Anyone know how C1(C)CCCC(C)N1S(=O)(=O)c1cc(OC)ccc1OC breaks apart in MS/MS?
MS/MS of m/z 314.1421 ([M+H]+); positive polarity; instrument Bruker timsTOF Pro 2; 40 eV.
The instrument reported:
98.0967 100 C6H12N+
107.0496 100 C7H7O+
109.0653 92 C7H9O+
77.0387 83 C6H5+
112.1125 35 C7H14N+
137.0603 34 C8H9O2+
92.0259 26 C6H4O+
79.0543 24 C6H7+
94.0415 23 C6H6O+
125.0602 16 C7H9O2+
153.0554 12
81.0700 12 C6H9+
105.0340 11 C7H5O+
84.0810 7 C5H10N+
201.0215 4 C8H9O4S+
135.0437 4 C8H7O2+
70.0656 3 C4H8N+
122.0369 3 C7H6O2+
97.1014 2 C7H13+
CCS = 165.1
